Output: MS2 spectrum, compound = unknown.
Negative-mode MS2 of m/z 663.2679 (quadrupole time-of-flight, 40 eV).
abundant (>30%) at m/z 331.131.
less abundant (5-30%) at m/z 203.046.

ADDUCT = [2M-H]-
FORMULA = C17H20N2O5
SMILES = CCC(CC)(CNC(=O)c1ccc2c(c1)C(=O)N(C)C2=O)C(=O)O
